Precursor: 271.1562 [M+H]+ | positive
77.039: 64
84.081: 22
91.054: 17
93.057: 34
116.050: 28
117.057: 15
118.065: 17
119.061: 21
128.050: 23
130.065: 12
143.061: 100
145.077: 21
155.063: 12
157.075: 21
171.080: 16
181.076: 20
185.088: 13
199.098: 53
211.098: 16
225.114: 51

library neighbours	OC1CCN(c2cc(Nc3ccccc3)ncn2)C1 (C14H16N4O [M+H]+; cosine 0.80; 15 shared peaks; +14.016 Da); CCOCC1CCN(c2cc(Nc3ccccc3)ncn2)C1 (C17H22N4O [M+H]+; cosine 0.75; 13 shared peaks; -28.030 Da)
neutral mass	270.1481
candidate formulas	C15H18N4O (+3.2 ppm), C11H23FO6 (+3.9 ppm), C12H24F2O2S (+8.9 ppm); 16 CHNOPSFCl formulas within 10 ppm
formula	C15H18N4O
fragments	225.114 C13H13N4+; 199.098 C11H11N4+; 145.077 C9H9N2+; 143.061 C9H7N2+; 119.061 C7H7N2+; 93.057 C6H7N+; 84.081 C5H10N+; 77.039 C6H5+
groups	alcohol, aniline nitrogen, benzene ring, piperidine, pyrimidine
name	(3S)-1-[6-(phenylamino)pyrimidin-4-yl]piperidin-3-ol
smiles	OC1CCCN(c2cc(Nc3ccccc3)ncn2)C1
instrument	Bruker timsTOF Pro 2
collision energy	60 eV
ccs	165.7
